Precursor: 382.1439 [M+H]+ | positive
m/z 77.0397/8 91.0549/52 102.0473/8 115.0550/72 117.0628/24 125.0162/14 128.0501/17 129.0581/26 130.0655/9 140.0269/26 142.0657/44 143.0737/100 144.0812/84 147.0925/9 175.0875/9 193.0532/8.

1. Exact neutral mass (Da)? 381.1356
2. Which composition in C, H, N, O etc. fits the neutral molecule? C20H20ClN5O
3. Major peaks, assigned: 144.0812 C10H10N+; 143.0737 C10H9N+; 91.0549 C7H7+
4. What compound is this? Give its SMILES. Cc1ccccc1-n1cc(CN2CCNC(=O)C2c2ccccc2Cl)nn1
5. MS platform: Bruker timsTOF Pro 2
6. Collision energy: 60 eV
7. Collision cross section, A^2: 191.7
